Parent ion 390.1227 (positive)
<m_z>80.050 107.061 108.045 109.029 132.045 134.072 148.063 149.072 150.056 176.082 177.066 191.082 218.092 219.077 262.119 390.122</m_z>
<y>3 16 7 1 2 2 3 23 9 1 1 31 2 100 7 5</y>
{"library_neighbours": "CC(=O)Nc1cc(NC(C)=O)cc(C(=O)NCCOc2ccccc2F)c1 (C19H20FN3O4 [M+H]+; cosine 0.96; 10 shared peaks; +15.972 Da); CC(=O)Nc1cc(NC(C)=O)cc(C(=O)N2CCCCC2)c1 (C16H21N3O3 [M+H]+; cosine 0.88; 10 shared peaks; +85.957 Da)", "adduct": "[M+H]+", "candidate_formulas": "C20H16ClN7 (-0.4 ppm), C19H20ClN3O4 (+3.1 ppm), C19H17F2N3O4 (-8.5 ppm); 135 CHNOPSFCl formulas within 10 ppm", "formula": "C19H20ClN3O4", "smiles": "CC(=O)Nc1cc(NC(C)=O)cc(C(=O)NCCOc2ccc(Cl)cc2)c1", "instrument": "Bruker timsTOF Pro 2", "collision_energy": "stepped 20/40/60 eV", "ccs": "203.1"}
